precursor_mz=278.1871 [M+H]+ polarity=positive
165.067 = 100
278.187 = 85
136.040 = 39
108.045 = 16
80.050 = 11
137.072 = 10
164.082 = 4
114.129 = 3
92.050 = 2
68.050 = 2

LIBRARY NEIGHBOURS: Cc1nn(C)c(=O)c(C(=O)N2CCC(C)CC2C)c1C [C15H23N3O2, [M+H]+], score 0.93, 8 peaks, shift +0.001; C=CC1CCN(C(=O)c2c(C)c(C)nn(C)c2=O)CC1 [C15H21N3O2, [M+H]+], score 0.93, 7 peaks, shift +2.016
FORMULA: C15H23N3O2
GROUPS: amide; long alkyl chain
SMILES: n1c(C)c(C)c(C(=O)N2CCCCCCC2)c(=O)n1C
NAME: 4-(azocane-1-carbonyl)-2,5,6-trimethyl-2,3-dihydropyridazin-3-one
INSTRUMENT: Bruker timsTOF Pro 2
COLLISION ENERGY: stepped 20/40/60 eV
CCS: 162.6
